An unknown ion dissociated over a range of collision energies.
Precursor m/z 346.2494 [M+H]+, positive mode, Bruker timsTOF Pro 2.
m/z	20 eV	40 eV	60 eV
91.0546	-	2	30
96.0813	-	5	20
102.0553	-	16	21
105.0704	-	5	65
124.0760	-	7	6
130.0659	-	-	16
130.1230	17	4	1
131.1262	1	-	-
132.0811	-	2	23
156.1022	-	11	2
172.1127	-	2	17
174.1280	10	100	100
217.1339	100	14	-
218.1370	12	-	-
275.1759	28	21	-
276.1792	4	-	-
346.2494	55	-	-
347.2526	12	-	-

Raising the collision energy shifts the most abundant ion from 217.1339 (C13H17N2O+) to 174.1280 (C12H16N+).
Question: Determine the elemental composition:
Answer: C20H31N3O2
Question: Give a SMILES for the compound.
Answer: C1CCCN1CC(NC(=O)N1CCCC(COC)C1)c1ccccc1
